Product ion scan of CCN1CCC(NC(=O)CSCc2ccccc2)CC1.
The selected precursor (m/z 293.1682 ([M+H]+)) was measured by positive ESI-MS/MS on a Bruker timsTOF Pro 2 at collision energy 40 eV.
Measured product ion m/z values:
84.0819 / 15 <C5H10N+> | 91.0554 / 82 <C7H7+> | 110.0975 / 11 <C7H12N+> | 112.1131 / 100 <C7H14N+> | 129.1395 / 4 <C7H17N2+> | 248.1110 / 2 <C14H18NOS+> | 293.1685 / 3 <C16H25N2OS+>
Ion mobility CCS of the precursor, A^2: 165.9
